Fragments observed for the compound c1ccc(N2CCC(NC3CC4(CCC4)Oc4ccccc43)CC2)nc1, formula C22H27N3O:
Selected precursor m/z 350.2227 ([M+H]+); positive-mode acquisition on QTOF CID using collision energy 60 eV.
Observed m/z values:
over 30%: m/z 131.0494 [C9H7O+]	91.0544 [C7H7+]	107.0493 [C7H7O+]
5 to 30%: m/z 127.0543 [C10H7+]	117.0702 [C9H9+]	77.0388 [C6H5+]	145.0647 [C10H9O+]	115.0543 [C9H7+]	107.0606 [C6H7N2+]	79.0543 [C6H7+]	103.0549 [C8H7+]	144.0568	116.0600	158.0727 [C9H8N3+]	129.0701 [C10H9+]
up to 5%: m/z 130.0771 [C10H10+]
CCS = 181.4
